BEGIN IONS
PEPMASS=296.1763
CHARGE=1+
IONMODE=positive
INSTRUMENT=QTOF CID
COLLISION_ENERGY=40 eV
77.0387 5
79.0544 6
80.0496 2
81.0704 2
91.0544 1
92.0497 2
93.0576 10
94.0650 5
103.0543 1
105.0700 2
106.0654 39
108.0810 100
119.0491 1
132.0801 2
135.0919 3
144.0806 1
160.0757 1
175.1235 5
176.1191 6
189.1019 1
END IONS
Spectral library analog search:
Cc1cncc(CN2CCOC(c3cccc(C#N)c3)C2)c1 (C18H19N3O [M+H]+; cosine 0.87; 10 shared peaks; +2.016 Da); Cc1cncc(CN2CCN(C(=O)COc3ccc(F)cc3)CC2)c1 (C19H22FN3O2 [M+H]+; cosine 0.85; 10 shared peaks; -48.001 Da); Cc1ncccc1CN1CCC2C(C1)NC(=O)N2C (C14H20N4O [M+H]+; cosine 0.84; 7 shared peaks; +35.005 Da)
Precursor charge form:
[M+H]+
Which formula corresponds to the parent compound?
C18H21N3O
Major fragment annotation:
176.1191 C10H14N3+; 175.1235 C11H15N2+; 108.0810 C7H10N+; 106.0654 C7H8N+; 94.0650 C6H8N+; 93.0576 C6H7N+; 79.0544 C6H7+; 77.0387 C6H5+
Assigned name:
3-(2-methylphenyl)-4-[(5-methylpyridin-3-yl)methyl]piperazin-2-one
Give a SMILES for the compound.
Cc1cncc(CN2CCNC(=O)C2c2ccccc2C)c1
